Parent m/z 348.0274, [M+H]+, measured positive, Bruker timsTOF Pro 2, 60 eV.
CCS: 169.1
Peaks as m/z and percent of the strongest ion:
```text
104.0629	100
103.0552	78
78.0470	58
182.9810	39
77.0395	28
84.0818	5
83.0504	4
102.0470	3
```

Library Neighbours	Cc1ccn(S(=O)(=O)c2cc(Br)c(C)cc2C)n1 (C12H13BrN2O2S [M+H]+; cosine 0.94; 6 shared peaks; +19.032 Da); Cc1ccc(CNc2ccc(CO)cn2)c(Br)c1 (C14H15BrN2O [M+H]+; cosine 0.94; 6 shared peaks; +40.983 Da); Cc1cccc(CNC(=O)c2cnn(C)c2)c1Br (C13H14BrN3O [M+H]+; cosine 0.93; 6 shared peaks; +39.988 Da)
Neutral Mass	347.0191
Formula	C13H18BrNO3S
Smiles	Cc1cc(S(=O)(=O)NCC2CCCO2)c(C)cc1Br
